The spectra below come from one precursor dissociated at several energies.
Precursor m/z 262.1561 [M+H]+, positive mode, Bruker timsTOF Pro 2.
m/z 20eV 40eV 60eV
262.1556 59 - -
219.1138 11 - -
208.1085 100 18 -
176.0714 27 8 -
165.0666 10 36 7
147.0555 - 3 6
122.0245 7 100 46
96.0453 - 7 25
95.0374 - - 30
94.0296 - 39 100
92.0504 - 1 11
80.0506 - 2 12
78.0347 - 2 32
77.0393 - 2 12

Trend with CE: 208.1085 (C10H14N3O2+) dominant early, 94.0296 (C5H4NO+) dominant late.
Formula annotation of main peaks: 219.1138 C12H15N2O2+, 208.1085 C10H14N3O2+, 176.0714 C10H10NO2+, 165.0666 C8H9N2O2+, 122.0245 C6H4NO2+, 96.0453 C5H6NO+, 95.0374 C5H5NO+, 94.0296 C5H4NO+. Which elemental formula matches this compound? C14H19N3O2. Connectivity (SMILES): O=C(c1ccnc(OC2CCC2)c1)N1CCNCC1. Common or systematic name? 1-(2-cyclobutoxypyridine-4-carbonyl)piperazine.
